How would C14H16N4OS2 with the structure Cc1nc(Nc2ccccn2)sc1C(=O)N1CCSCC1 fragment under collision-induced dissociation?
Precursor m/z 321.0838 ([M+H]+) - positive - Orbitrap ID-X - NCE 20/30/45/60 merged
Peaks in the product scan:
42.0338 31
44.9793 84
70.0286 31
76.0214 28
86.0058 28
87.0261 33
88.0214 27
96.0443 23
105.0447 64
116.0164 48
130.0320 73
137.0168 320
149.0168 25
190.0434 637
218.0384 999
321.0837 876
